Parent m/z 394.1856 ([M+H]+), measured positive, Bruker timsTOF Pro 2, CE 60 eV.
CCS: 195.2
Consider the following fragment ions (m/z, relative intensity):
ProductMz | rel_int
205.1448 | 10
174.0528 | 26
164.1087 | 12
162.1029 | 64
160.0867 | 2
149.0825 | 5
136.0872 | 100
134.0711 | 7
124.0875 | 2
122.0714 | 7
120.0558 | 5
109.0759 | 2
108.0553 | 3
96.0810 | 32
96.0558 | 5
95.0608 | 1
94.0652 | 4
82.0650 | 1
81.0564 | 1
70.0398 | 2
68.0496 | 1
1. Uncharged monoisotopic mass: 393.1776
2. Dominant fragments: 162.1029 C9H12N3+; 136.0872 C7H10N3+; 96.0810 C6H10N+
3. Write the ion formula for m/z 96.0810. C6H10N+
4. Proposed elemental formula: C19H22F3N5O
5. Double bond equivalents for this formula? 10
6. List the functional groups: amide, tertiary amine, benzene ring, piperidine, trifluoromethyl
7. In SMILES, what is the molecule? O=C(CN1CCCC(c2nncn2C2CC2)C1)Nc1cccc(C(F)(F)F)c1
